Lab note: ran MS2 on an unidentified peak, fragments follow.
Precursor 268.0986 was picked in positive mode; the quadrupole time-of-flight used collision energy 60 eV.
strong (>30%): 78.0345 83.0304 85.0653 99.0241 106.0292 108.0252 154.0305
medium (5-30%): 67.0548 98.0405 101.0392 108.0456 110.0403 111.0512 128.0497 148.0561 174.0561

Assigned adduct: [M+H]+. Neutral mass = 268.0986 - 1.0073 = 267.0913 Da.
Against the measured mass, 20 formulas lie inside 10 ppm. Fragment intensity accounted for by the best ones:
C13H14FNO4 +2.4 ppm, 99%
C13H17NO3S -6.0 ppm, 76%
C11H11F2N5O -6.9 ppm, 89%
C13H15ClFN3 -9.5 ppm, 77%
On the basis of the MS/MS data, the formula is C13H14FNO4 (+2.4 ppm; 7 rings and double bonds).
Product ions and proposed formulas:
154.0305 C7H5FNO2+, loss of C6H10O2
148.0561 C9H7FN+, loss of C4H8O4
110.0403 C6H5FN+, loss of C7H10O4
108.0252 C6H3FN+, loss of C7H12O4
106.0292 C6H4NO+, loss of C7H11FO3
85.0653 C5H9O+, loss of C8H6FNO3
67.0548 C5H7+, loss of C8H8FNO4
Interpreted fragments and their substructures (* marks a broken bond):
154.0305 *Nc1cc(C(=O)O)ccc1F
110.0403 *Nc1cc(*)ccc1F
108.0252 *Nc1cc(*)ccc1F
85.0653 *C1CCCCO1
Taken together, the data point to 4-fluoro-3-(oxane-2-amido)benzoic acid (C13H14FNO4; O=C(O)c1ccc(F)c(NC(=O)C2CCCCO2)c1).
